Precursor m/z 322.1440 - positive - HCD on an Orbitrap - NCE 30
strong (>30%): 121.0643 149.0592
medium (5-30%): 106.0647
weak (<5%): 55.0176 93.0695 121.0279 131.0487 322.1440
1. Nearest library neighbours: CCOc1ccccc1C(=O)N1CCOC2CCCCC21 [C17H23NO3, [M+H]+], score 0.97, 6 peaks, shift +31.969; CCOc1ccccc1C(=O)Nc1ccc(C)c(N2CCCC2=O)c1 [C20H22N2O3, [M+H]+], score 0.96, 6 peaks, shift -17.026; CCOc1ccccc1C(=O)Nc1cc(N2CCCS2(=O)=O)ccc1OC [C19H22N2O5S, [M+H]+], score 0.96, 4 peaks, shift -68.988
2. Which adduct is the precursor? [M+H-H2O]+
3. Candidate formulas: C20H21NO4 (+0.7 ppm), C12H22F5NO4 (+1.1 ppm), C13H27ClN3O3P (-1.7 ppm); 21 CHNOPSFCl formulas within 5 ppm
4. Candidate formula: C20H21NO4
5. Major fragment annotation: 149.0592 C9H9O2+; 131.0487 C9H7O+; 121.0643 C8H9O+; 106.0647 C7H8N+
6. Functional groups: amide; alcohol; benzene ring; furan
7. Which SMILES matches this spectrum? CCOc1ccccc1C(=O)NCC(C)(O)c1cc2ccccc2o1
